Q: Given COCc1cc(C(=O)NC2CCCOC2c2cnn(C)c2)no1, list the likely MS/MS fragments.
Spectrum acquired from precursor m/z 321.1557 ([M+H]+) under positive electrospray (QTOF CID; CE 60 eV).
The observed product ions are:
mz,intensity
80.050,2
82.066,6
83.061,3
95.061,100
109.040,3
109.076,20
121.077,3
123.056,6
132.068,2
137.071,13
140.035,9
165.103,4
CCS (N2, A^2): 178.6
